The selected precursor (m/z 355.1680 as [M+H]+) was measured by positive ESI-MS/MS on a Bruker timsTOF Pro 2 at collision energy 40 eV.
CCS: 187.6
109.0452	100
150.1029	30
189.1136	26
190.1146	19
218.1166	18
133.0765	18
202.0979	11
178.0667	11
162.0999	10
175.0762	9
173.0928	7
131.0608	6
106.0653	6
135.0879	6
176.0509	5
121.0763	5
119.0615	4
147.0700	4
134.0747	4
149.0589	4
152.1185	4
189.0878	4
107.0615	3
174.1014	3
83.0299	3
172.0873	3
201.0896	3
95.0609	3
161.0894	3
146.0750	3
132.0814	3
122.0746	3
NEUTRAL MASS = 354.1604
FORMULA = C18H19FN6O
SMILES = n1ccc(C2CCCN(C(=O)c3cn(Cc4cccc(F)c4)nn3)C2)[nH]1
